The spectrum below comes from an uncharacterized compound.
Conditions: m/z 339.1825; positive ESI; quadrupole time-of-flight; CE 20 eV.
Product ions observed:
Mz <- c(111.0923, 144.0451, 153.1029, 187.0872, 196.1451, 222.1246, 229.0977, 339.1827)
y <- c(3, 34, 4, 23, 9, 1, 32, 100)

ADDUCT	[M+H]+
FORMULA	C19H22N4O2
SMILES	Cc1nn(C)c(C)c1C1COCCN1C(=O)c1cc2ccccc2[nH]1
